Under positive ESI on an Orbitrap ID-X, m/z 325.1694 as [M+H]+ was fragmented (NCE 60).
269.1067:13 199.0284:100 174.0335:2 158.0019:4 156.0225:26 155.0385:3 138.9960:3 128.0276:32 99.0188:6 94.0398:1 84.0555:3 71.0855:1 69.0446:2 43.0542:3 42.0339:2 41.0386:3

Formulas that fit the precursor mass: C15H24N4O2S (+0.4 ppm), C13H26FN2O4P (+2.2 ppm), C12H22F2N4O4 (+3.7 ppm), C13H29N2O3PS (-4.7 ppm); 15 CHNOPSFCl formulas within 5 ppm. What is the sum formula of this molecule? C15H24N4O2S. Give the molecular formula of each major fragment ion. 269.1067 C11H17N4O2S+; 199.0284 C6H7N4O2S+; 155.0385 C5H7N4S+; 43.0542 C3H7+. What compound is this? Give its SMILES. CCCCCn1c(SC(C)CC)nc2c1c(=O)[nH]c(=O)n2C.
